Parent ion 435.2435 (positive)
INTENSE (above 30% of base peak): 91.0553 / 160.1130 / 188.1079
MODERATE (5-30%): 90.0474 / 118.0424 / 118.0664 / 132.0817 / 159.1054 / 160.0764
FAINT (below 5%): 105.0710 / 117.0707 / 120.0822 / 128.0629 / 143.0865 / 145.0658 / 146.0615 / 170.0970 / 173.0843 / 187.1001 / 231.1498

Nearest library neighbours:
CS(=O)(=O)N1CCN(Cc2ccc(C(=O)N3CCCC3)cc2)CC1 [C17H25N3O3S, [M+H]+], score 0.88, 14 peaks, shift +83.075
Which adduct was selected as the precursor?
[M+H]+
Monoisotopic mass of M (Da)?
434.2352
Which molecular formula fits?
C22H34N4O3S
Product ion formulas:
188.1079 C12H14NO+; 160.1130 C11H14N+; 160.0764 C10H10NO+; 159.1054 C11H13N+; 132.0817 C9H10N+; 118.0424 C3H8N3S+; 91.0553 C7H7+; 90.0474 C7H6+
Any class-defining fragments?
91.0553 = benzyl/tropylium
Annotated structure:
O=C(c1ccc(CN2CCN(S(=O)(=O)N3CCCCCC3)CC2)cc1)N1CCCC1
Instrument:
Bruker timsTOF Pro 2
Energy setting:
60 eV
Collision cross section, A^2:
213.4
